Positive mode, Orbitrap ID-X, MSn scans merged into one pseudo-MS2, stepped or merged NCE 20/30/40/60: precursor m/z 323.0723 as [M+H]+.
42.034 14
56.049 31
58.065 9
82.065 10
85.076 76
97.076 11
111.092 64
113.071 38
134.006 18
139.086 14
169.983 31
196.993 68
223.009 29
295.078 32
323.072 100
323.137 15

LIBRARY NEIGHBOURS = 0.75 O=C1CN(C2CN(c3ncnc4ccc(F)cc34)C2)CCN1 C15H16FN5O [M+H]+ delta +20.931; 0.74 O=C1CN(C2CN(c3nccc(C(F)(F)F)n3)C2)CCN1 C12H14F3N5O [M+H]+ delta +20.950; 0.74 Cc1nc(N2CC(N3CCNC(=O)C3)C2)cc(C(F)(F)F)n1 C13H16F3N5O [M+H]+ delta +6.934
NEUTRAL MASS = 322.0655
FORMULA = C14H15ClN4OS
SMILES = C1CNC(=O)CN1C1CN(c2nc3c(Cl)cccc3s2)C1
NAME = 4-[1-(4-chloro-1,3-benzothiazol-2-yl)azetidin-3-yl]piperazin-2-one
